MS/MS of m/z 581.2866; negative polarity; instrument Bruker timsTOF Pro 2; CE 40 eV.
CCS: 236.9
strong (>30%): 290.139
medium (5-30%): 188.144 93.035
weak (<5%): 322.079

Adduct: [2M-H]-
Neutral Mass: 291.1471
Formula: C16H21NO4
Fragments: 290.139 C16H20NO4-, 188.144 C13H18N-, 93.035 C6H5O-
Smiles: O=C(O)CC1CCCN(C(=O)COc2ccccc2)CC1
